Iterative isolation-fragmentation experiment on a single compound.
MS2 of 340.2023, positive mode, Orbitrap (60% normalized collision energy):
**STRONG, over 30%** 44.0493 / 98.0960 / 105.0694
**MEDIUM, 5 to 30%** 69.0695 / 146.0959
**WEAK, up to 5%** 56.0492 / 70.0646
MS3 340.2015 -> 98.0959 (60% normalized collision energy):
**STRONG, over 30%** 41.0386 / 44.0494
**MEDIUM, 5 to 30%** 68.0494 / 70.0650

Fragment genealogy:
C20H26N3O2+ -(C14H14N2O2)-> C6H12N+
Q: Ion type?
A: [M+H]+
Q: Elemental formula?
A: C20H25N3O2
Q: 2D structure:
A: c1(C)cnc(OCC2CCCN(C(=O)Cc3ccc(C)cc3)C2)nc1
